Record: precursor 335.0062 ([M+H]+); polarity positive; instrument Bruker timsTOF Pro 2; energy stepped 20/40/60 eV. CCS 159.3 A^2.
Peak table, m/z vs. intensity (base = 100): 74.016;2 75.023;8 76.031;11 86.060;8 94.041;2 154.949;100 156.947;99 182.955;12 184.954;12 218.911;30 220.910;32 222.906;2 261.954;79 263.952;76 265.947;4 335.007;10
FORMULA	C11H15BrN2O3S
GROUPS	amide; sulfonamide; benzene ring; aryl bromide
SMILES	CNC(=O)CCN(C)S(=O)(=O)c1ccccc1Br
